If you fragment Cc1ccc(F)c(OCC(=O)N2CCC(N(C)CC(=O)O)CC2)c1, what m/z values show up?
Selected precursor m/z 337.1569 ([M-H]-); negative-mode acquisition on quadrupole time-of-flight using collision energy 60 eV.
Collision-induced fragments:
89.0399 21 C7H5-
105.0352 82
124.0567 21 C7H7FN-
125.0409 999 C7H6FO-
